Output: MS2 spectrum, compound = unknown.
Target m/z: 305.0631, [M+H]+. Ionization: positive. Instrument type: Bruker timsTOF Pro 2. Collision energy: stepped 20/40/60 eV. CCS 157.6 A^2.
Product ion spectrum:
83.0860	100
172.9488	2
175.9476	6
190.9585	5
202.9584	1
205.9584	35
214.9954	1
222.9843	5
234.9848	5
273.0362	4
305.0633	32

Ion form [M+H]+; neutral M computed as 305.0631 - 1.0073 = 304.0558.
The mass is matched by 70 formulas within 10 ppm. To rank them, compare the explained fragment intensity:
C11H16N2O4S2 +2.2 ppm, 100%
C12H15ClFN2O2P +4.8 ppm, 100%
C8H12ClF3N4O3 +2.7 ppm, 99%
Equal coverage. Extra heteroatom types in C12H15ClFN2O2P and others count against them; C11H16N2O4S2 stands (+2.2 ppm, RDBE 5).
Proposed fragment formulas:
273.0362 C10H13N2O3S2+, loss of methanol (CH4O)
234.9848 C6H7N2O4S2+, loss of C5H10
222.9843 C5H7N2O4S2+, loss of C6H10
205.9584 C5H4NO4S2+, loss of C6H13N
190.9585 C4H3N2O3S2+, loss of C7H14O
175.9476 C4H2NO3S2+, loss of C7H15NO
83.0860 C6H11+, loss of C5H6N2O4S2
Substructures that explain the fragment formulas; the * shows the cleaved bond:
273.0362 *C(=O)c1nscc1S(=O)(=O)N1CCCC1(C)C
234.9848 *CN(*)S(=O)(=O)c1csnc1C(=O)OC
222.9843 *N(*)S(=O)(=O)c1csnc1C(=O)OC
205.9584 *S(=O)(=O)c1csnc1C(=O)OC
This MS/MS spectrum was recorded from COC(=O)c1nscc1S(=O)(=O)N1CCCC1(C)C, which has the formula C11H16N2O4S2.
